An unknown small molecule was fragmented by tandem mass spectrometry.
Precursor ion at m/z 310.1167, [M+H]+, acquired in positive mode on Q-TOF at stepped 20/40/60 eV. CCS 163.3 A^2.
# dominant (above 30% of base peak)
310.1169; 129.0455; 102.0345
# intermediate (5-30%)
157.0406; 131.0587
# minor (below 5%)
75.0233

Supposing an [M+H]+ ion, M works out to 310.1167 - 1.0073 = 309.1094 Da.
How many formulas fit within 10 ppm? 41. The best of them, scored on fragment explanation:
C15H14F3N3O +1.7 ppm, 100%
C13H11N9O +2.5 ppm, 100%
C13H19N5S2 +4.0 ppm, 100%
Fragments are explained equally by C15H14F3N3O and C13H11N9O; identified formula C15H14F3N3O (+1.7 ppm, RDBE 9).
Explained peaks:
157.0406 C9H5N2O+, loss of C6H10F3N
131.0587 C8H7N2+, loss of C7H8F3NO
What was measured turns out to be O=C(c1cnc2ccccc2n1)N1CCCC(C(F)(F)F)C1, i.e. C15H14F3N3O.
